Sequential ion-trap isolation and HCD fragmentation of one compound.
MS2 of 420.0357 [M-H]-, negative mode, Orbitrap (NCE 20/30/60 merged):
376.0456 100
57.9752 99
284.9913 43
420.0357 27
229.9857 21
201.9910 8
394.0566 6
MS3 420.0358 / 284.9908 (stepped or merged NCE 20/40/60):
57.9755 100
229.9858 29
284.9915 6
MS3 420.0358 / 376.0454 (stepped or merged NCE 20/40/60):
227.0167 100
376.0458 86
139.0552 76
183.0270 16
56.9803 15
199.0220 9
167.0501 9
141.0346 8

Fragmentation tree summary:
C22H14NO4S2-, minus C8H7O2 gives C14H7NO2S2-
C22H14NO4S2-, minus CO2 gives C21H14NO2S2-
Formula	C22H15NO4S2
Smiles	c1cccc(CN2C(=O)C(=Cc3ccc(-c4ccc(C(=O)O)cc4)o3)SC2=S)c1
Name	Leukadherin-1
